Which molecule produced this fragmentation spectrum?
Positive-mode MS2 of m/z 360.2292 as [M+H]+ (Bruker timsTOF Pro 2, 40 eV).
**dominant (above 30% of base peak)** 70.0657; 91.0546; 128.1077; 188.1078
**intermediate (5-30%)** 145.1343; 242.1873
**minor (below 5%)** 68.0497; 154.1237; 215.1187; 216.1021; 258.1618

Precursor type [M+H]+; M(neutral) = 360.2292 - 1.0073 = 359.2219 Da.
Candidates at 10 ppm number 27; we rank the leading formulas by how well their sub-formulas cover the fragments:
C20H29N3O3 +2.9 ppm, 98%
C14H30N7O2P +5.7 ppm, 87%
C13H26FN9O2 +7.2 ppm, 87%
Chosen: C20H29N3O3. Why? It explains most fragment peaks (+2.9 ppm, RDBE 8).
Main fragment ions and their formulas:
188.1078 C12H14NO+, loss of C8H16N2O2
145.1343 C7H17N2O+, loss of C13H13NO2
128.1077 C7H14NO+, loss of C13H16N2O2
91.0546 C7H7+, loss of C13H23N3O3; benzyl/tropylium
70.0657 C4H8N+, loss of C16H22N2O3; pyrrolinium (proline/pyrrolidine immonium)
Substructure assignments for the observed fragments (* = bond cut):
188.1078 *C1CCCN1C(=O)Cc1ccccc1
145.1343 *NCCNC(=O)C(C)(C)C
128.1077 *CCNC(=O)C(C)(C)C
91.0546 *Cc1ccccc1
All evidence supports C20H29N3O3 with the connectivity CC(C)(C)C(=O)NCCNC(=O)C1CCCN1C(=O)Cc1ccccc1.
